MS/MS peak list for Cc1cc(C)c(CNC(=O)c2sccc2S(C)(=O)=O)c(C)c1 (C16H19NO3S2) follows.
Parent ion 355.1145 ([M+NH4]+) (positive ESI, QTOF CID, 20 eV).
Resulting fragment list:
above 30% of base peak:
133.1012
5-30%:
121.0659 152.1184 170.1082
below 5%:
102.0553
